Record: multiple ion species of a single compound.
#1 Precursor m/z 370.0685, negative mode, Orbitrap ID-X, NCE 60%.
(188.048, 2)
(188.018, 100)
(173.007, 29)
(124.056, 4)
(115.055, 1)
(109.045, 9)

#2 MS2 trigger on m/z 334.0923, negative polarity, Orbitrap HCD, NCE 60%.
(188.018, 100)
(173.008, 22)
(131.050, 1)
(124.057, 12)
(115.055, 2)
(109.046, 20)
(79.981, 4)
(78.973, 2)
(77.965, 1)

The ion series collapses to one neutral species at 335.0991 from 370.0685 as [M+Cl]-, 335.0996 from 334.0923 as [M-H]-.
1. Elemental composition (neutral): C17H18FNO3S
2. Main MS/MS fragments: from the [M-H]- precursor, 188.018 C7H7FNO2S-; 173.008 C7H6FO2S-; 109.046 C7H6F-; 79.981 H2NO2S-
3. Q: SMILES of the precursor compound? Cc1cc(F)ccc1S(=O)(=O)NCC1(O)Cc2ccccc2C1
